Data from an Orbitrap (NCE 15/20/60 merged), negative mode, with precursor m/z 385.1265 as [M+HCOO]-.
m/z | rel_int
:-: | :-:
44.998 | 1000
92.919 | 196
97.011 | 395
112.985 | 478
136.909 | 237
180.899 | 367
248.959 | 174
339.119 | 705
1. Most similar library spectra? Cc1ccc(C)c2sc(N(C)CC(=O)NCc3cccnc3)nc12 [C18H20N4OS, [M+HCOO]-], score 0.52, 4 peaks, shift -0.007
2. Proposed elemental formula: C16H24N2O2S2
3. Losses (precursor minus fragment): CH2O2 (formic acid from the adduct) to 339.119
4. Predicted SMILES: Cc1csc(C(=O)NCC2(N3CCSCC3)CCOCC2)c1
